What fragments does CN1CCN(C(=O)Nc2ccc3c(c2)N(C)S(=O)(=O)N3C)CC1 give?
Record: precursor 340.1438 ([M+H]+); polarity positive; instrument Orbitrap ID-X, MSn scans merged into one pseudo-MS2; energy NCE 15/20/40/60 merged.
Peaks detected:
Tall (> 30 %): 58.0650 [C3H8N+],101.1070 [C5H13N2+] | Medium (5–30 %): 44.0494 [C2H6N+] | Short (≤ 5 %): 42.0338 [C2H4N+],43.0416 [C2H5N+],56.0494 [C3H6N+],70.0650 [C4H8N+],99.0915 [C5H11N2+]
